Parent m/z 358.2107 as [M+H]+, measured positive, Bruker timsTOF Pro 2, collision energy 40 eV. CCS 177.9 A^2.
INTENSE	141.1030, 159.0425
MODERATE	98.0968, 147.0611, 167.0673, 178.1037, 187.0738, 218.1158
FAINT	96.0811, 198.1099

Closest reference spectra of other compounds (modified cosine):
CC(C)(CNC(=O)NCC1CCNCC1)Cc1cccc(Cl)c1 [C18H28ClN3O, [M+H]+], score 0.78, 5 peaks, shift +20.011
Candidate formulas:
C14H32ClN3O5 (+1.0 ppm), C18H26F3N3O (+1.8 ppm), C18H32ClN3S (+8.1 ppm); 39 CHNOPSFCl formulas within 10 ppm
Assigned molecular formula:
C18H26F3N3O
Q: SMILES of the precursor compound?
CC(Cc1ccccc1C(F)(F)F)N(C)C(=O)NCC1CCNCC1
